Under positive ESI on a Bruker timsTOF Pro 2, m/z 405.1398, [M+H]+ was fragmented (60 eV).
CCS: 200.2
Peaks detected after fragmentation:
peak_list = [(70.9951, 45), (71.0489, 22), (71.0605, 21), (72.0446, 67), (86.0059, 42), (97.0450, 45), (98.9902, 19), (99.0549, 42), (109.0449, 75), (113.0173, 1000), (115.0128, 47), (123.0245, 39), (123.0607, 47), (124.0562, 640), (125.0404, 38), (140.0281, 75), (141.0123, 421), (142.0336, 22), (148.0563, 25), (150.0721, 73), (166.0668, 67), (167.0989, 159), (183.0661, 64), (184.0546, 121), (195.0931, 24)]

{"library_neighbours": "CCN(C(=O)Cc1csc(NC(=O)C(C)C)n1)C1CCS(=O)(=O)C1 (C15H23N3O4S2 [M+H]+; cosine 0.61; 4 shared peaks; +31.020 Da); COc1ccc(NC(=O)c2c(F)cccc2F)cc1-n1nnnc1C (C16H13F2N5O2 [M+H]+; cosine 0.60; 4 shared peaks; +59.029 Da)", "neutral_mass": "404.1318", "candidate_formulas": "C14H25FO12 (-1.2 ppm), C19H21FN4O3S (+1.7 ppm), C22H20N4O2S (+4.5 ppm), C15H23F3O9 (+7.7 ppm), C13H28N2O8S2 (+9.4 ppm); 166 CHNOPSFCl formulas within 10 ppm", "formula": "C19H21FN4O3S", "diagnostic_ions": "109.0449 = fluorobenzyl", "rdbe": "11", "smiles": "CC(C)C(=O)Nc1nc(CC(=O)N2CCNC(=O)C2c2ccccc2F)cs1", "name": "N-(4-{2-[2-(2-fluorophenyl)-3-oxopiperazin-1-yl]-2-oxoethyl}-1,3-thiazol-2-yl)-2-methylpropanamide"}
